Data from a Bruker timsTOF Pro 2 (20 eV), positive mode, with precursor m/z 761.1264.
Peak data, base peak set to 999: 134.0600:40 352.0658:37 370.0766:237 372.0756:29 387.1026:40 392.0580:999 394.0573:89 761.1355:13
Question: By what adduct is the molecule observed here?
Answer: [2M+Na]+
Question: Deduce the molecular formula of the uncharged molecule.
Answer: C16H16FNO6S
Question: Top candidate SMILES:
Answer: COc1cc(F)c(S(=O)(=O)Nc2c(C)cccc2C(=O)O)cc1OC
Question: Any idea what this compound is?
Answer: 2-(2-fluoro-4,5-dimethoxybenzenesulfonamido)-3-methylbenzoic acid
